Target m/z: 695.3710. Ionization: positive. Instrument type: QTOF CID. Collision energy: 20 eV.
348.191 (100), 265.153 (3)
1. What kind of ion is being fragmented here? [2M+H]+
2. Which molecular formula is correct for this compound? C16H24F3N3O2
3. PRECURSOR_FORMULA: C32H49F6N6O4+
4. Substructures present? amide, urea, pyrrolidine, trifluoromethyl
5. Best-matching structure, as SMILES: FC(F)(F)C1CCCC(C(=O)N2CCC(NC(=O)NC3CC3)C2)C1
6. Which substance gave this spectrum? 3-cyclopropyl-1-{1-[3-(trifluoromethyl)cyclohexanecarbonyl]pyrrolidin-3-yl}urea
